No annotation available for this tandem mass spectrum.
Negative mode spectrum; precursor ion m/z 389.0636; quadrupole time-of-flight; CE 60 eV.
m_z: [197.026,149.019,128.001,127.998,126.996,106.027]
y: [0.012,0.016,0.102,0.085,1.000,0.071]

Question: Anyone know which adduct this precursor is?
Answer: [M-H]-
Question: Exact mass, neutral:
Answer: 390.0707
Question: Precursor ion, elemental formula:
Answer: C15H13ClF3N4O3-
Question: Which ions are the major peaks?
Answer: 126.996 C6H4ClO-
Question: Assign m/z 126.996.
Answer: C6H4ClO-
Question: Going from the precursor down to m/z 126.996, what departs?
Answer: C9H9F3N4O2
Question: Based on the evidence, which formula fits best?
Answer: C15H14ClF3N4O3
Question: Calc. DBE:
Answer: 9
Question: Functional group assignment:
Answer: carboxylic acid; tertiary amine; benzene ring; trifluoromethyl; aryl chloride
Question: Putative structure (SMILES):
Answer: O=C(O)c1ccc(OCCN2CCn3c(nnc3C(F)(F)F)C2)c(Cl)c1
Question: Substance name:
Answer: 3-chloro-4-{2-[3-(trifluoromethyl)-5H,6H,7H,8H-[1,2,4]triazolo[4,3-a]pyrazin-7-yl]ethoxy}benzoic acid
